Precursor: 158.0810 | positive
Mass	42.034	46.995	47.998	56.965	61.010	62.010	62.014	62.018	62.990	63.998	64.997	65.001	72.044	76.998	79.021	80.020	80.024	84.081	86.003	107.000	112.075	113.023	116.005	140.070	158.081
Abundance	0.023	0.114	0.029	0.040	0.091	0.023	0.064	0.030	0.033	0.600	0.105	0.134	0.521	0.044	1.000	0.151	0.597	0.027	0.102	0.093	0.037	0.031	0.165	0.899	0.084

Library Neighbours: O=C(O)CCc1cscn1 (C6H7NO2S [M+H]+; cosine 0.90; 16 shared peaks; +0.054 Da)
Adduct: [M+H]+
Formula: C7H11NO3
Neutral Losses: H2O (water) to 140.070, CH2O2 (formic acid (or H2O + CO)) to 112.075
Smiles: CN(C)C(=O)C1CC1C(=O)O
Instrument: Orbitrap ID-X
Collision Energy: NCE 15/20/60 merged
